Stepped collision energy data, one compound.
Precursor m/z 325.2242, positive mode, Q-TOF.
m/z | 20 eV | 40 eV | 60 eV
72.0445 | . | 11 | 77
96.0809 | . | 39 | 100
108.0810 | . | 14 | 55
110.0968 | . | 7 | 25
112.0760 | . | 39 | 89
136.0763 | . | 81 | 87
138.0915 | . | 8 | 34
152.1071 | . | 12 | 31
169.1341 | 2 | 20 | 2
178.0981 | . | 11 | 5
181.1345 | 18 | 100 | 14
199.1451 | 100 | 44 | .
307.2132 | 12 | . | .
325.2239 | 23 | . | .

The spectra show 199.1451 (C10H19N2O2+) as the strongest signal at low energy, with 96.0809 (C6H10N+) taking its place at high energy.
{"adduct": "[M+H]+", "fragments": "307.2132 C16H27N4O2+, 199.1451 C10H19N2O2+, 181.1345 C10H17N2O+, 178.0981 C9H12N3O+, 169.1341 C9H17N2O+, 152.1071 C9H14NO+, 138.0915 C8H12NO+, 136.0763 C8H10NO+", "formula": "C16H28N4O3", "smiles": "CC(C)Cc1noc(CN2CCCC(O)(CC(=O)N(C)C)C2)n1", "name": "2-(3-hydroxy-1-{[3-(2-methylpropyl)-1,2,4-oxadiazol-5-yl]methyl}piperidin-3-yl)-N,N-dimethylacetamide"}
